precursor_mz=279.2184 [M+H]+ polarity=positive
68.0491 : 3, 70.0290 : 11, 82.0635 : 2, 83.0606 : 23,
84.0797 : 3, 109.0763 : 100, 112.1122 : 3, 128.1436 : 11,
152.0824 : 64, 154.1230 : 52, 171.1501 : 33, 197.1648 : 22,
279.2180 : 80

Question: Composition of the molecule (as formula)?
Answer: C15H26N4O
Question: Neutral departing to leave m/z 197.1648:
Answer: C4H6N2
Question: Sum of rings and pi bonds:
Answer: 5
Question: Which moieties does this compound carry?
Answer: urea; pyrazole
Question: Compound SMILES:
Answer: CC(NC(=O)N1CCCC(C)(C)CC1)c1cnn(C)c1
Question: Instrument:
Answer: Bruker timsTOF Pro 2
Question: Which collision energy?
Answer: stepped 20/40/60 eV
Question: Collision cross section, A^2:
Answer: 176.2
